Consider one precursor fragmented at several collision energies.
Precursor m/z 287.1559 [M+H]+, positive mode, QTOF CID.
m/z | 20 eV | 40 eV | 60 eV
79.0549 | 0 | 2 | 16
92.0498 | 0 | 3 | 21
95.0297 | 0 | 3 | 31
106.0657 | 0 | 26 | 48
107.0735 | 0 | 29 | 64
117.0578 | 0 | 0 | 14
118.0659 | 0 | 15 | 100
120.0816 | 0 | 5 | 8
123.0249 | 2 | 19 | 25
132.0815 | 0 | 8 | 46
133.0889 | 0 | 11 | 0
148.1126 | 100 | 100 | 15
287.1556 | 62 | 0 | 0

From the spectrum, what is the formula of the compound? C17H19FN2O. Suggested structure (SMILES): c1ccc(C)c(C(NC(=O)c2ccccc2F)C(C)C)n1.
